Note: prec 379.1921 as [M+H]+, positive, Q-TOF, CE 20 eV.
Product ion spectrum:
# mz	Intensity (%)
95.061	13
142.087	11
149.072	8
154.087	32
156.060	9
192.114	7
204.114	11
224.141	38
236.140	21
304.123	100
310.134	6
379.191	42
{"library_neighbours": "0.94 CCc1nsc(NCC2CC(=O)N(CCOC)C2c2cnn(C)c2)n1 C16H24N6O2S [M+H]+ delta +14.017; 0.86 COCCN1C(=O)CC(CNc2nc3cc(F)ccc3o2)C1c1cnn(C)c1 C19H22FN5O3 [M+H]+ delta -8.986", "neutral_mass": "378.1838", "candidate_formulas": "C17H26N6O2S (+2.7 ppm), C11H28F2N6O4S (-3.3 ppm), C18H29ClF2N2O2 (-9.9 ppm); 75 CHNOPSFCl formulas within 10 ppm", "formula": "C17H26N6O2S", "precursor_ion": "C17H27N6O2S+", "smiles": "COCCN1C(=O)CC(CNc2nc(C(C)C)ns2)C1c1cnn(C)c1"}
